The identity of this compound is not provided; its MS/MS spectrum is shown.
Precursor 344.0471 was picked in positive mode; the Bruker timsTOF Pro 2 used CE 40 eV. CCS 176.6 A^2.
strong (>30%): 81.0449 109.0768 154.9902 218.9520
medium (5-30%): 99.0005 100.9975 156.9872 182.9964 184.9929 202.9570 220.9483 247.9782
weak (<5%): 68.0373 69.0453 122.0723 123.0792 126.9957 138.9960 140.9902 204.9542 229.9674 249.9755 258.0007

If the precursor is [M+H]+, then M = 344.0471 - 1.0073 = 343.0398 Da.
Accurate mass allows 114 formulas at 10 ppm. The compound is C13H14ClN3O4S (+1.4 ppm, 8 rings plus double bonds).
Formulas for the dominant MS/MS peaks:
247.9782 C8H7ClNO4S+, loss of C5H8N2
218.9520 C7H4ClO4S+, loss of C6H11N3
202.9570 C7H4ClO3S+, loss of C6H11N3O
154.9902 C7H4ClO2+, loss of C6H11N3O2S
109.0768 C6H9N2+, loss of C7H6ClNO4S
81.0449 C4H5N2+, loss of C9H10ClNO4S
69.0453 C3H5N2+, loss of C10H10ClNO4S
What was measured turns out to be O=C(O)c1cc(Cl)cc(S(=O)(=O)NCCCn2cccn2)c1, i.e. C13H14ClN3O4S.
